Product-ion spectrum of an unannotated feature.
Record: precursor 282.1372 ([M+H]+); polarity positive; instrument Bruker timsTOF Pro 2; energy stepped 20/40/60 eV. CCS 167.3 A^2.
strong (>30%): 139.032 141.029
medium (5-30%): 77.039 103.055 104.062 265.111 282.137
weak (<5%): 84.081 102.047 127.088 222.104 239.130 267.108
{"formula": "C14H20ClN3O", "name": "4-{[(4-chloro-3-methylphenyl)methyl]amino}piperidine-1-carboxamide", "smiles": "Cc1cc(CNC2CCN(C(N)=O)CC2)ccc1Cl"}
